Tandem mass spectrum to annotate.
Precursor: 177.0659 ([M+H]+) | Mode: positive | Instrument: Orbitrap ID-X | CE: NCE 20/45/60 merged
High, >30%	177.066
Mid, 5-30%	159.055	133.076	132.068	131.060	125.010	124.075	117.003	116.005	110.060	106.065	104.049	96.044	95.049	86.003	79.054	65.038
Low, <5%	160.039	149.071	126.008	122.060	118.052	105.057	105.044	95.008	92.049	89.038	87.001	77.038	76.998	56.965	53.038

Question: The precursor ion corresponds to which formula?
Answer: C9H9N2O2+
Question: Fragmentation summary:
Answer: 133.076 C8H9N2+, 132.068 C8H8N2+, 131.060 C8H7N2+
Question: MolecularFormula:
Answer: C9H8N2O2
Question: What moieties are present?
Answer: carboxylic acid, pyridine, pyrazole
Question: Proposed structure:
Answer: Cc1cccn2ncc(C(=O)O)c12
